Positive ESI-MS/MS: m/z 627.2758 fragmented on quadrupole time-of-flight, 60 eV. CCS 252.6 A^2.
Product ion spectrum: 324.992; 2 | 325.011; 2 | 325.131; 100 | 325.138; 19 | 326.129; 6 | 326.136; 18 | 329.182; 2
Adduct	[2M+Na]+
Neutral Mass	302.1431
Formula	C17H19FN2O2
